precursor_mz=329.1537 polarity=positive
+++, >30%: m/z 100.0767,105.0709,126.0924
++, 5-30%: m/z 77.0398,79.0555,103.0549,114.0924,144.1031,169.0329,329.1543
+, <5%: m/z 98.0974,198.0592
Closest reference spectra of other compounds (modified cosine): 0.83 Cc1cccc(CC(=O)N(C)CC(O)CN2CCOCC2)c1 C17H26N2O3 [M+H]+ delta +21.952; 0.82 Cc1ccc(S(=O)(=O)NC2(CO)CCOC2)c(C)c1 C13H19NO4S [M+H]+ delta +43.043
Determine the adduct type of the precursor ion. [M+H]+
Proposed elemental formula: C15H24N2O4S
Top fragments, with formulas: 169.0329 C8H9O2S+; 144.1031 C7H14NO2+; 126.0924 C7H12NO+; 114.0924 C6H12NO+; 105.0709 C8H9+; 103.0549 C8H7+; 100.0767 C5H10NO+; 79.0555 C6H7+
Q: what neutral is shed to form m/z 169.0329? C7H16N2O2
Structurally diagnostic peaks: 100.0767 = methylene-morpholinium, 77.0398 = phenyl
Substructures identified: alcohol; tertiary amine; sulfonamide; benzene ring; morpholine
Structural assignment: CCc1ccccc1S(=O)(=O)NCC(O)CN1CCOCC1
MS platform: Bruker timsTOF Pro 2
Energy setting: 40 eV
CCS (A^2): 173.4
